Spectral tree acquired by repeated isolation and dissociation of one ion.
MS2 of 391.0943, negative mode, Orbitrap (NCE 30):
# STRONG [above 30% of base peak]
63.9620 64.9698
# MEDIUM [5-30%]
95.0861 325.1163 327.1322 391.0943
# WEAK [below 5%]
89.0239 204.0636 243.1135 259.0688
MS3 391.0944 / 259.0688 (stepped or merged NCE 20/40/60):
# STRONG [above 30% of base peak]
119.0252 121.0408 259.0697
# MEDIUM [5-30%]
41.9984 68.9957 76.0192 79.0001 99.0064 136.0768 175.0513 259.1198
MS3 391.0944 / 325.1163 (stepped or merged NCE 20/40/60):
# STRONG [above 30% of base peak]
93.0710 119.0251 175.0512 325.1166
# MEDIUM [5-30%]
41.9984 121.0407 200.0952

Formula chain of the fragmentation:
C16H18F3N2O4S-, minus H2O2S gives C16H16F3N2O2-
ADDUCT	[M-H]-
FORMULA	C16H19F3N2O4S
SMILES	O=C(NCc1ccc(OCC(F)(F)F)nc1)C1CC12CCS(=O)(=O)CC2
